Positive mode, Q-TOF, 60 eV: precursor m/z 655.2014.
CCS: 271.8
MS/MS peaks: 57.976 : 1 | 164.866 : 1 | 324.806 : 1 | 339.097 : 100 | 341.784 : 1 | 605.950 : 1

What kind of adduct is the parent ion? [2M+Na]+
If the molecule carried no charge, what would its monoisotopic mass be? 316.1059
Neutral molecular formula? C16H16N2O5
